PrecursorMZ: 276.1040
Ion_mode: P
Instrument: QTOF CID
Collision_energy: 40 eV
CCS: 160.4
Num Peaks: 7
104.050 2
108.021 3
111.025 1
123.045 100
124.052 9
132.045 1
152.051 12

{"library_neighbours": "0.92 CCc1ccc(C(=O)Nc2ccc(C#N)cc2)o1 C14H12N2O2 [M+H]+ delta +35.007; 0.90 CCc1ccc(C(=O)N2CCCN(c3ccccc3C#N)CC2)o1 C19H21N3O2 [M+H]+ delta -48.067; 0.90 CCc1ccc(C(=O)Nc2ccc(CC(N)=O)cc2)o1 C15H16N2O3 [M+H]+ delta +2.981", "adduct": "[M+H]+", "formula": "C15H14FNO3", "precursor_ion": "C15H15FNO3+", "fragments": "152.051 C8H7FNO+; 124.052 C7H8O2+", "name": "4-(5-ethylfuran-2-carbonyl)-7-fluoro-3,4-dihydro-2H-1,4-benzoxazine", "smiles": "CCc1ccc(C(=O)N2CCOc3cc(F)ccc32)o1"}
